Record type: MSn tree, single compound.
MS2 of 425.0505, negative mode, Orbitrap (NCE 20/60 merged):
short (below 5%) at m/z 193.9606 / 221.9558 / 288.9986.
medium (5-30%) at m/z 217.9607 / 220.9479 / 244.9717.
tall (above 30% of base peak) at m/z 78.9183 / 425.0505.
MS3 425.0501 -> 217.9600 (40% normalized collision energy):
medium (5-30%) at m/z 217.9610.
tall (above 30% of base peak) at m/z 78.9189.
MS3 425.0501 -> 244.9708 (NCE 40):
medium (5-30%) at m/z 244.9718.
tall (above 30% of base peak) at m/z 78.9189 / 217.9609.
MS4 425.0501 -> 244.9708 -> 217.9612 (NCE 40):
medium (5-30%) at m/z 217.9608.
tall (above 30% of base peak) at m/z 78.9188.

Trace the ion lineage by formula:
C21H18BrN2O3- -(C11H13NO3)-> C10H5BrN-
C21H18BrN2O3- -(C10H12O3)-> C11H6BrN2- -(CHN)-> C10H5BrN-
Precursor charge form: [M-H]-
Q: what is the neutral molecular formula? C21H19BrN2O3
Annotation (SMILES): O=C(c1c[nH]c2ccc(Br)cc12)C1CCCN1C(=O)OCc1ccccc1
